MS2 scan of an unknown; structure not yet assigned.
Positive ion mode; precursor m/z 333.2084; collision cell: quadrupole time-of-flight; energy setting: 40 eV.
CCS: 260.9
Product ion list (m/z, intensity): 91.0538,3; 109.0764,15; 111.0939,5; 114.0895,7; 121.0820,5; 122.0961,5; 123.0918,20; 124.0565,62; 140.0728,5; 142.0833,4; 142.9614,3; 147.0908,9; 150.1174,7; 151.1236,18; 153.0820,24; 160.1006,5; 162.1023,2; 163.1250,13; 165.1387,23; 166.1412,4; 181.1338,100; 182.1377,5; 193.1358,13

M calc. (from [M+H]+): 333.2084 - 1.0073 = 332.2011 Da
10 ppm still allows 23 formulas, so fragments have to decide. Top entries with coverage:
C18H25FN4O -0.3 ppm, 91%
C15H26F2N4O2 -3.8 ppm, 91%
C11H22F2N10 +4.3 ppm, 91%
C13H28N6O2S +5.1 ppm, 89%
The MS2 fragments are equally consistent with C18H25FN4O and with C11H22F2N10; C18H25FN4O is the formula (-0.3 ppm, RDBE 8).
Formulas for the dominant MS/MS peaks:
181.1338 C10H17N2O+, loss of C8H9FN2
165.1387 C10H17N2+, loss of C8H9FN2O
153.0820 C8H10FN2+, loss of C10H16N2O
124.0565 C7H7FN+, loss of C11H19N3O
123.0918 C7H11N2+, loss of C11H15FN2O
Fragment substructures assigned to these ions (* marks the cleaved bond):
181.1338 *C1CCOC1c1c(C)nn(C)c1C
153.0820 *CNC(C)c1ccc(F)cn1
124.0565 *C(C)c1ccc(F)cn1
123.0918 *C(*)c1c(C)nn(C)c1C
Correct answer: C1COC(c2c(C)nn(C)c2C)C1CNC(C)c1ccc(F)cn1 with formula C18H25FN4O
